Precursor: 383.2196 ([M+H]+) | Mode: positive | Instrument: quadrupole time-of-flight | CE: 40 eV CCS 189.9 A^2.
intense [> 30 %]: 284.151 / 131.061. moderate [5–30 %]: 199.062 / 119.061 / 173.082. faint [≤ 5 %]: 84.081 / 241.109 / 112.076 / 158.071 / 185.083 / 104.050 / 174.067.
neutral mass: 382.2117
fragments: 284.151 C15H18N5O+; 199.062 C10H7N4O+; 173.082 C9H9N4+; 131.061 C8H7N2+; 119.061 C7H7N2+; 84.081 C5H10N+
diagnostic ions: 84.081 = tetrahydropyridinium (piperidine type)
formula: C20H26N6O2
groups: urea; benzene ring; piperidine; imidazole
smiles: CC(C)CNC(=O)N1CCCC(c2nc(Cn3cnc4ccccc43)no2)C1
